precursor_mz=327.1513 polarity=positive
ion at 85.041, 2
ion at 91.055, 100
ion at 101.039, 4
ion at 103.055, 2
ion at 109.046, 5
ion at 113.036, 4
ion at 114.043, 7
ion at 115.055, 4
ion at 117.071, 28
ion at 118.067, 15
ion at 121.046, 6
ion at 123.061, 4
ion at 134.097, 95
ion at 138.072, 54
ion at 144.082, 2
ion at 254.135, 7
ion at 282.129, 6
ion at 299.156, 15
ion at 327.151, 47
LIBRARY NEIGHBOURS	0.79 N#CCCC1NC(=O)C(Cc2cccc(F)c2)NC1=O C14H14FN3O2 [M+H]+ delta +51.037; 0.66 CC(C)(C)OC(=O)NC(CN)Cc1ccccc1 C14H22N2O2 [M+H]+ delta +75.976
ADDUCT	[M+H]+
NEUTRAL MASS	326.1431
FORMULA	C19H19FN2O2
PRECURSOR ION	C19H20FN2O2+
FRAGMENTS	299.156 C18H20FN2O+, 282.129 C18H17FNO+, 254.135 C17H17FN+, 138.072 C8H9FN+, 121.046 C8H6F+, 114.043 C4H6N2O2+, 113.036 C4H5N2O2+, 109.046 C7H6F+
DIAGNOSTIC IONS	109.046 = fluorobenzyl
NAME	(6R)-3-[(3-fluorophenyl)methyl]-6-(2-phenylethyl)piperazine-2,5-dione
SMILES	C1(=O)NC(CCc2ccccc2)C(=O)NC1Cc1cccc(F)c1
INSTRUMENT	Bruker timsTOF Pro 2
COLLISION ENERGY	stepped 20/40/60 eV
CCS	170.4
